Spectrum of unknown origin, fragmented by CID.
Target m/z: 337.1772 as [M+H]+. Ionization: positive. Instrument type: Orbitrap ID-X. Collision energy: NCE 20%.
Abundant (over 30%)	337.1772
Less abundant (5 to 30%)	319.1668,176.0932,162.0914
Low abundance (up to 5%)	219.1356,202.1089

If [M+H]+ is correct, the neutral compound is 337.1772 - 1.0073 = 336.1699 Da.
21 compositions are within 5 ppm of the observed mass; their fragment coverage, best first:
C18H20N6O +0.2 ppm, 100%
C15H21FN6O2 -3.2 ppm, 100%
C16H25N4O2P -4.7 ppm, 70%
C17H24N2O5 +4.2 ppm, 63%
C20H23F3O -0.5 ppm, 56%
Equal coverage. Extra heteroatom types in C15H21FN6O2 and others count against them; C18H20N6O stands (+0.2 ppm, RDBE 12).
Candidate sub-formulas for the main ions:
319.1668 C18H19N6+, loss of water (H2O)
176.0932 C8H10N5+, loss of C10H11NO
162.0914 C10H12NO+, loss of C8H9N5
Bond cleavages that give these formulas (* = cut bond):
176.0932 *Nc1cc(-n2cccn2)nc(C)n1
162.0914 *CCNC(=O)Cc1ccccc1
Candidate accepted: Cc1nc(NCCNC(=O)Cc2ccccc2)cc(-n2cccn2)n1, C18H20N6O.
